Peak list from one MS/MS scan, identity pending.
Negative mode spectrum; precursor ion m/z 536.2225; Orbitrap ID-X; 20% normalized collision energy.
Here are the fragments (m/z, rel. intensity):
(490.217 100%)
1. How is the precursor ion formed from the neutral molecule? [M+HCOO]-
2. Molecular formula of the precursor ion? C29H34N3O5S-
3. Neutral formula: C28H33N3O3S
4. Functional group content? amide, aniline nitrogen, sulfonamide, benzene ring, piperazine
5. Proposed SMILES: CC(C)(C)c1ccc(S(=O)(=O)NCc2ccc(C(=O)N3CCN(c4ccccc4)CC3)cc2)cc1
